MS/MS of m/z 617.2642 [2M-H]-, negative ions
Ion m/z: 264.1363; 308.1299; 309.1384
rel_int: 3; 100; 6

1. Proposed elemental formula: C19H19NO3
2. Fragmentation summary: 308.1299 C19H18NO3-
3. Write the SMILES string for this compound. O=C(CC1(c2ccccc2)CC1)NCc1cccc(C(=O)O)c1
4. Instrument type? Bruker timsTOF Pro 2
5. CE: 20 eV
6. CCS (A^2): 246.1
